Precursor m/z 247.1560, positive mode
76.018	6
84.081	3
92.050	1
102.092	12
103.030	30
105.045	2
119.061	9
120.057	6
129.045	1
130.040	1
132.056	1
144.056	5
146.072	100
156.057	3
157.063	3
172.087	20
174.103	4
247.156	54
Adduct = [M+H]+
Neutral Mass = 246.1481
Formula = C13H18N4O
Fragments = 172.087 C10H10N3+; 146.072 C8H8N3+; 103.030 C6H3N2+
Rdbe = 7
Smiles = N#Cc1ccnc(N2CCN(CCCO)CC2)c1
Instrument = Bruker timsTOF Pro 2
Collision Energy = 20/40/60 eV combined
Ccs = 162.4
